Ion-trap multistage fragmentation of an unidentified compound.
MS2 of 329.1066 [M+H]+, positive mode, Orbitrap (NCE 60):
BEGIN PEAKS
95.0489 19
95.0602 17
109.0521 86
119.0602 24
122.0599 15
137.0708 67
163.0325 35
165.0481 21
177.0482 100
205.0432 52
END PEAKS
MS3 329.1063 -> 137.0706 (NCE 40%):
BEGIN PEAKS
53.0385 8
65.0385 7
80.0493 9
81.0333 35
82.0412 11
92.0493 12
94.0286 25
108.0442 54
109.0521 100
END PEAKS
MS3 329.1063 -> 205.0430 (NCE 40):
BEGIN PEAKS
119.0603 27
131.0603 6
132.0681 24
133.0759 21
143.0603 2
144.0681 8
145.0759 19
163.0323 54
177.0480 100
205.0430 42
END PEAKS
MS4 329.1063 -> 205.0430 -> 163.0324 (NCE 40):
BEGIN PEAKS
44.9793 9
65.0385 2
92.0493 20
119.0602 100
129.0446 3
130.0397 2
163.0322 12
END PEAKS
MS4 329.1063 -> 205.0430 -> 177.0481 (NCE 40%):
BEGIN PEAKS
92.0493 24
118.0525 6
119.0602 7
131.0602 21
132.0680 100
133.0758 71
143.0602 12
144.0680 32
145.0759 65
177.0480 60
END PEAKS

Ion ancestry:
C16H17N4O2S+ -(C9H8N2OS)-> C7H9N2O+
C16H17N4O2S+ -(C6H8N2O)-> C10H9N2OS+ -(C2H2O)-> C8H7N2S+
C16H17N4O2S+ -(C6H8N2O)-> C10H9N2OS+ -(CO)-> C9H9N2S+
Formula	C16H16N4O2S
Smiles	Cc1ccc(C=NNC(=O)CSc2nc3ccccc3n2C)o1
